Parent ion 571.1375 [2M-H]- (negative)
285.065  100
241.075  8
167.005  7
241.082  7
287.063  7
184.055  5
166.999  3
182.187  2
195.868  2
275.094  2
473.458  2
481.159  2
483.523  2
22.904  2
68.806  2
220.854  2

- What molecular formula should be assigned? C12H15ClN2O4
- DBE: 6
- Suggested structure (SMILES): CC(C)COc1ncc(C(=O)NCC(=O)O)cc1Cl
- MS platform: Bruker timsTOF Pro 2
- CE: 20/40/60 eV combined
- CCS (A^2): 282.6
